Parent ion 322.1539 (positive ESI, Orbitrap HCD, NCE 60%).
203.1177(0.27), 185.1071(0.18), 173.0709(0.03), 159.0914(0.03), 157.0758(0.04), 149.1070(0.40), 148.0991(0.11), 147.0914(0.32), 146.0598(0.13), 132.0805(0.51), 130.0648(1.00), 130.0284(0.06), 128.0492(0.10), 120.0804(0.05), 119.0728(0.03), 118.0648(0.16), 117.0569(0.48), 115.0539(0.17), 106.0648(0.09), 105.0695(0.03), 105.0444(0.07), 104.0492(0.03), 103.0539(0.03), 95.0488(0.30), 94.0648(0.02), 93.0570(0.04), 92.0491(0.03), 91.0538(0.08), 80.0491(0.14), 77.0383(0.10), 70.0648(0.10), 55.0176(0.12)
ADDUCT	[M+H]+
CANDIDATE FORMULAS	C9H17F2N9O2 (-2.2 ppm), C19H19N3O2 (-3.4 ppm), C10H21FN7O2P (-3.8 ppm), C11H21ClFN7O (-4.3 ppm), C12H24F4NO2P (-4.5 ppm); 17 CHNOPSFCl formulas within 5 ppm
FORMULA	C19H19N3O2
SMILES	C1CC(c2cccnc2)N(C(=O)C2CC(c3ccccc3)=NO2)C1
